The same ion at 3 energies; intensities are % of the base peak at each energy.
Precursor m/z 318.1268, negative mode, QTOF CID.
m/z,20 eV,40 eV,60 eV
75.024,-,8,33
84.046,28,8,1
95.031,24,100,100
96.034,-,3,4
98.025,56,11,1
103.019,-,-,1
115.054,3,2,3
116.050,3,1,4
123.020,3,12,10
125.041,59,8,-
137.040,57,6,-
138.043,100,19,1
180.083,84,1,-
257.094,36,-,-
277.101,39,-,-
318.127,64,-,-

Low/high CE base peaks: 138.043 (C6H6N2O2-) / 95.031 (C6H4F-).
ADDUCT	[M-H]-
FRAGMENTS	277.101 C14H14FN2O3-, 257.094 C14H13N2O3-, 180.083 C10H11FNO-, 138.043 C6H6N2O2-, 137.040 C8H6FO-, 125.041 C7H6FO-, 123.020 C5H3N2O2-, 98.025 C4H4NO2-
FORMULA	C16H18FN3O3
SMILES	Cc1noc(C)c1NC(=O)N1CCOC(c2ccccc2F)C1
